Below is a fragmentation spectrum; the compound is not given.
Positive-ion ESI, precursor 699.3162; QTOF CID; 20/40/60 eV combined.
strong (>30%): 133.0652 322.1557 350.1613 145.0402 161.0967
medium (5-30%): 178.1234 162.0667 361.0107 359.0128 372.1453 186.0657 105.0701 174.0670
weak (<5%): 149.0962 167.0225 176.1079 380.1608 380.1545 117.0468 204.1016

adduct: [2M+H]+
neutral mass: 349.1539
fragments: 350.1613 C19H20N5O2+, 161.0967 C11H13O+, 133.0652 C9H9O+
formula: C19H19N5O2
groups: amide, benzene ring
smiles: CCOc1ccc2c(c1)CN(C(=O)c1ccccc1-n1cnnn1)CC2
